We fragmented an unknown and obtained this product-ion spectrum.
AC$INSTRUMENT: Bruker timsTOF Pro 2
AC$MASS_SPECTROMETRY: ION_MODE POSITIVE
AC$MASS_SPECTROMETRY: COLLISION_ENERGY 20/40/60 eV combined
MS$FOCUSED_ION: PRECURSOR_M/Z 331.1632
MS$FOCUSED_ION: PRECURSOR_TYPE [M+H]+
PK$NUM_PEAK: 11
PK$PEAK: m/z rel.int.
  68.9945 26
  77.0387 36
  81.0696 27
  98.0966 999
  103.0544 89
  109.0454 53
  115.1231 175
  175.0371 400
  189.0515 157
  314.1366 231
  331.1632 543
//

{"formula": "C16H21F3N2O2", "smiles": "O(c1ccc(CCC(=O)N2CCC(N)CC2C)cc1)C(F)(F)F"}
